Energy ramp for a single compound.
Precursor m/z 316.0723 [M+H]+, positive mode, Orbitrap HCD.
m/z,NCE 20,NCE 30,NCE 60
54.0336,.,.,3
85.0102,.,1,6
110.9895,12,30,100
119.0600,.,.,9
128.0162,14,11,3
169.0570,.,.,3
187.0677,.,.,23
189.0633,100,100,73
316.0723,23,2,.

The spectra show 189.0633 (C8H8F3N2+) as the strongest signal at low energy, with 110.9895 (C5H3OS+) taking its place at high energy.
Assign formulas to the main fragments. 189.0633 C8H8F3N2+; 128.0162 C5H6NOS+; 110.9895 C5H3OS+
Provide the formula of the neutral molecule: C13H12F3N3OS
What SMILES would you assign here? Cc1cc(C(F)(F)F)nc(CCNC(=O)c2ccsc2)n1
